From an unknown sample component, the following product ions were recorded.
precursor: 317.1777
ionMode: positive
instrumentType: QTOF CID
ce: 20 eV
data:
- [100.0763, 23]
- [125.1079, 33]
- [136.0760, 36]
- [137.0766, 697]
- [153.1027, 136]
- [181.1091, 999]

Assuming [M+H]+, subtracting the adduct gives 317.1777 - 1.0073 = 316.1704 Da for the neutral.
formula_candidates=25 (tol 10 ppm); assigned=C17H21FN4O; error=+1.5 ppm; rdbe=9
So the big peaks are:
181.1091 C8H13N4O+, loss of C9H9F
137.0766 C9H10F+, loss of C8H12N4O
Suggested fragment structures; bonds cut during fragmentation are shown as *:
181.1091 *n1cc(CN2CCCCC2=O)nn1
137.0766 *C(C)c1ccc(F)cc1C
What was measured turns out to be Cc1cc(F)ccc1C(C)n1cc(CN2CCCCC2=O)nn1, i.e. C17H21FN4O.
